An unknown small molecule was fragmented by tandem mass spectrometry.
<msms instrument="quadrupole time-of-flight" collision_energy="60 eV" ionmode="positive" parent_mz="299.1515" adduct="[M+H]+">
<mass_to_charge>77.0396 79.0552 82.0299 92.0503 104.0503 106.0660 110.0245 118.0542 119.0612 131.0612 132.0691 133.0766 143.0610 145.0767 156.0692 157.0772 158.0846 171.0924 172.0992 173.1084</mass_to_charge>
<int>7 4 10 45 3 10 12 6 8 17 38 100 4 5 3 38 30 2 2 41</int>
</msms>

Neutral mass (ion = [M+H]+): 299.1515 - 1.0073 = 298.1442 Da.
Within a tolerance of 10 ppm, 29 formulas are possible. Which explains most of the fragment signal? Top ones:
C16H18N4O2 +4.2 ppm, 98%
C11H16F2N8 -8.0 ppm, 93%
C9H15FN10O +9.4 ppm, 96%
Rather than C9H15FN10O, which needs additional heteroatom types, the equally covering C16H18N4O2 is selected (+4.2 ppm, RDBE 10).
Fragment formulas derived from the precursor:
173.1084 C11H13N2+, loss of C5H6N2O2
158.0846 C10H10N2+, loss of C6H9N2O2
157.0772 C10H9N2+, loss of C6H10N2O2
133.0766 C8H9N2+, loss of C8H10N2O2
132.0691 C8H8N2+, loss of C8H11N2O2
131.0612 C8H7N2+, loss of C8H12N2O2
110.0245 C5H4NO2+, loss of C11H15N3
Fragments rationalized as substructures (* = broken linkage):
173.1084 *C(C)(C)c1nc2ccccc2n1C
133.0766 *c1nc2ccccc2n1C
132.0691 *c1nc2ccccc2n1C
131.0612 *c1nc2ccccc2n1C
Taken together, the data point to Cc1cc(C(=O)NC(C)(C)c2nc3ccccc3n2C)on1 (C16H18N4O2).
